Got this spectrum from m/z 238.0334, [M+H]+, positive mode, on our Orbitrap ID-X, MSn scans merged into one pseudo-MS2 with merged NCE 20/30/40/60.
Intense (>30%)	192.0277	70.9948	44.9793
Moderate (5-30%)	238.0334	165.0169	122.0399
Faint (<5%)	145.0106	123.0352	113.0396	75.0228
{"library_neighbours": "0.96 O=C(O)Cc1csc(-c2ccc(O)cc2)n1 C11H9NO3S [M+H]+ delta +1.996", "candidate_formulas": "C9H2F3N5 (-0.4 ppm), C11H8FNO2S (+0.6 ppm), C8H9F2NO3S (-4.2 ppm), C6H9ClFN5S (+4.2 ppm); 6 CHNOPSFCl formulas within 5 ppm", "formula": "C11H8FNO2S", "smiles": "O=C(O)Cc1csc(-c2ccc(F)cc2)n1"}
